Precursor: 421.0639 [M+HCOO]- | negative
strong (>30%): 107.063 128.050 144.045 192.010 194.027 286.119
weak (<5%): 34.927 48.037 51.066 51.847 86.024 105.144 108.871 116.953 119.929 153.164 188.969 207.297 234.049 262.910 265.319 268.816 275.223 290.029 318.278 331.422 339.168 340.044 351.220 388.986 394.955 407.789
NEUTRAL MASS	376.0648
CANDIDATE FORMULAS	C18H17ClN2O3S (+2.3 ppm), C16H10F6N2O2 (+2.8 ppm), C14H16O12 (+4.0 ppm), C22H8F4N2 (+8.9 ppm); 178 CHNOPSFCl formulas within 10 ppm
FORMULA	C18H17ClN2O3S
PRECURSOR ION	C19H18ClN2O5S-
FRAGMENTS	194.027 C9H8NO2S-, 128.050 C9H6N-
SMILES	CN(C(CO)c1ccc(Cl)cc1)S(=O)(=O)c1cccc2cnccc12
NAME	N-[1-(4-chlorophenyl)-2-hydroxyethyl]-N-methylisoquinoline-5-sulfonamide
INSTRUMENT	Bruker timsTOF Pro 2
COLLISION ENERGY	20/40/60 eV combined
CCS	193.3
